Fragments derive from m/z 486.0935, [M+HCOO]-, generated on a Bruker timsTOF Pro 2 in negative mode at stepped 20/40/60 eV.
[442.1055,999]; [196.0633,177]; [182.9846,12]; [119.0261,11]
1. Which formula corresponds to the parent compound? C19H18F3N3O4S
2. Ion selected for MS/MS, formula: C20H19F3N3O6S-
3. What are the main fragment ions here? 442.1055 C19H19F3N3O4S-
4. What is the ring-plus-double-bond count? 11
5. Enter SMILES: COC1(C(F)(F)F)CCCN(S(=O)(=O)c2cnc3onc(-c4ccccc4)c3c2)C1
